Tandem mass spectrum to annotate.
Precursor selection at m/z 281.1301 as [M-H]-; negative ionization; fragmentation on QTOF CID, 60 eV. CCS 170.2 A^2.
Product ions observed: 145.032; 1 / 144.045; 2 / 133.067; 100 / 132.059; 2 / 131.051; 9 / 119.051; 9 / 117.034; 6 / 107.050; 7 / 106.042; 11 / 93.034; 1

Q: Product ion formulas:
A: 133.067 C9H9O-; 131.051 C9H7O-; 119.051 C8H7O-; 107.050 C7H7O-; 106.042 C7H6O-
Q: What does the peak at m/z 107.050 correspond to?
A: C7H7O-
Q: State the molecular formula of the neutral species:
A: C17H18N2O2
Q: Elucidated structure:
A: CC(NC(=O)C1COc2ccccc2C1)c1ccncc1
